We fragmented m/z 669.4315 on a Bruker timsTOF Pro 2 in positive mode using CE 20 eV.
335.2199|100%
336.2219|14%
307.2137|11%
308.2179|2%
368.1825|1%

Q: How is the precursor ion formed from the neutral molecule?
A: [2M+H]+
Q: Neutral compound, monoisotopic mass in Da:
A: 334.2117
Q: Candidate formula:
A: C16H26N6O2
Q: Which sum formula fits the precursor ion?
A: C32H53N12O4+
Q: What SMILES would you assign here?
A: CC(=O)NC1CCCN(C(=O)Cn2nnnc2C2CCCCC2)C1
